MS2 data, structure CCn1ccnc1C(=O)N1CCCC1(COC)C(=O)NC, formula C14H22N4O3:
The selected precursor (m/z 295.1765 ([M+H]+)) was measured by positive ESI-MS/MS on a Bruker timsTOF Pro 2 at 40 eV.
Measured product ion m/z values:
* [82.0660,7] (C5H8N+)
* [95.0248,9] (C4H3N2O+)
* [95.0610,2] (C5H7N2+)
* [97.0770,2] (C5H9N2+)
* [114.0920,23] (C6H12NO+)
* [123.0560,100] (C6H7N2O+)
* [141.0669,4] (C6H9N2O2+)
* [176.0827,14] (C9H10N3O+)
* [176.1192,2] (C10H14N3+)
* [204.1139,31] (C11H14N3O+)
* [208.1085,2] (C10H14N3O2+)
* [221.1166,2]
* [236.1400,18] (C12H18N3O2+)
